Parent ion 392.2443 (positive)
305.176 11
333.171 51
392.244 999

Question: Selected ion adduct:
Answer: [M+H]+
Question: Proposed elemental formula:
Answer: C23H29N5O
Question: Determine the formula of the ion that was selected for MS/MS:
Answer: C23H30N5O+
Question: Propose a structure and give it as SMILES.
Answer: Cc1ccc(-c2cc3c(N4CCC(C(=O)NC(C)C)CC4)nccn3n2)c(C)c1
Question: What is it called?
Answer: 1-[2-(2,4-DIMETHYLPHENYL)PYRAZOLO[1,5-A]PYRAZIN-4-YL]-N-(PROPAN-2-YL)PIPERIDINE-4-CARBOXAMIDE
Question: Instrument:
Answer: Orbitrap ID-X
Question: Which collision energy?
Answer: NCE 20
